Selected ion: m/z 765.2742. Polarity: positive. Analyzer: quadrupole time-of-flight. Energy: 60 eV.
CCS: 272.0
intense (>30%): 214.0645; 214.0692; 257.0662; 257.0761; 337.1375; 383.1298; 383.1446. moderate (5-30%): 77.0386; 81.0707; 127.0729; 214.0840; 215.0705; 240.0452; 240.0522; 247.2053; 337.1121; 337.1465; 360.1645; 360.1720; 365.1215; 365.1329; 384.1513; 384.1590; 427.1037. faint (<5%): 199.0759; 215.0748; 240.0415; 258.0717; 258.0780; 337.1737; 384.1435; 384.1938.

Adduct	[2M+H]+
Formula	C18H20F2N2O5
Precursor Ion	C36H41F4N4O10+
Groups	carboxylic acid, urea, benzene ring, pyrrolidine, aryl fluoride
Smiles	C1C2Oc3c(F)ccc(F)c3OC2CN1C(=O)NC1CCC(C(=O)O)CC1
